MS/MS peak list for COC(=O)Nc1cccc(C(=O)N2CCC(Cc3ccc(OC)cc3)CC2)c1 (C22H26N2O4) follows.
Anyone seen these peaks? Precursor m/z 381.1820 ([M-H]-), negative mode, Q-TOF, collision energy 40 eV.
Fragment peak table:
351.172	7	C21H23N2O3-
349.157	100	C21H21N2O3-
347.140	15	C21H19N2O3-
321.161	44	C20H21N2O2-
319.145	20	C20H19N2O2-
227.083	21	C13H11N2O2-
226.076	6	C13H10N2O2-
199.087	17	C12H11N2O-
198.080	13	C12H10N2O-
189.066	7	C10H9N2O2-
187.052	15	C10H7N2O2-
160.089	6	C11H12O-
159.056	49	C9H7N2O-
132.058	7	C9H8O-
118.030	17	C7H4NO-
106.042	14	C7H6O-
